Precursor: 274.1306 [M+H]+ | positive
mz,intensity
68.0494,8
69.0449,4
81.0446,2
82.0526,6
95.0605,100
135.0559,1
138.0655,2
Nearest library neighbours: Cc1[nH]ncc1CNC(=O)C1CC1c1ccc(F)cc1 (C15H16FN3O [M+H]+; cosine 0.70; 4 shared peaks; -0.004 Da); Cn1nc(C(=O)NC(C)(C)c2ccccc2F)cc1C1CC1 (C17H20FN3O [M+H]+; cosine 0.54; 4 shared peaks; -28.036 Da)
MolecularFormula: C13H15N5O2
Formula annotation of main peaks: 95.0605 C5H7N2+, 82.0526 C4H6N2+, 69.0449 C3H5N2+
Substance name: 2-cyclopropyl-N-[2-(1H-imidazol-2-yl)ethyl]-6-oxo-1,6-dihydropyrimidine-4-carboxamide
Which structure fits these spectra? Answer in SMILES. O=C(NCCc1ncc[nH]1)c1cc(=O)[nH]c(C2CC2)n1
MS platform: Bruker timsTOF Pro 2
Collision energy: 60 eV
CCS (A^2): 170.0
